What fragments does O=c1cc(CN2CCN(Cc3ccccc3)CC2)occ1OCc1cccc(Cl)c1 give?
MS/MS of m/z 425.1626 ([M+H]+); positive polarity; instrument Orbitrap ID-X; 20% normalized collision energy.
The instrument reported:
strong (>30%): 425.1623
medium (5-30%): 91.0537 125.0147 174.1147 299.1386 300.1462
weak (<5%): 173.1064 333.0997 334.1083
